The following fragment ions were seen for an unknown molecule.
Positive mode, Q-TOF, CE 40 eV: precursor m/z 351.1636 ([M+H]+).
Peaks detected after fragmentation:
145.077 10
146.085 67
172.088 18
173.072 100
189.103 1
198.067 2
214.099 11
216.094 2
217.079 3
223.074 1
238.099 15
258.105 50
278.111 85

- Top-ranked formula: C17H20F2N4O2
- Which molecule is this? N-[1-(dimethylcarbamoyl)-3,3-difluorocyclobutyl]-1,2-dimethyl-1H-1,3-benzodiazole-5-carboxamide
- Please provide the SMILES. Cc1nc2cc(C(=O)NC3(C(=O)N(C)C)CC(F)(F)C3)ccc2n1C
